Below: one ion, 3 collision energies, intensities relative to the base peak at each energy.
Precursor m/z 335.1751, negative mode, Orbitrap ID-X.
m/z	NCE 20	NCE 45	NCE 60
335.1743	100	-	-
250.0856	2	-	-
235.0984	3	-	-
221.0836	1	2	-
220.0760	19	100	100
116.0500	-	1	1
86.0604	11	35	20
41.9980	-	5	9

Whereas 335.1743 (C21H23N2O2-) is the most intense fragment under gentle conditions, 220.0760 (C15H10NO-) prevails under harsh ones.
{"adduct": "[M-H]-", "fragments": "220.0760 C15H10NO-", "formula": "C21H24N2O2", "smiles": "COc1ccc(C(CNC(=O)C(C)C)c2c[nH]c3ccccc23)cc1"}
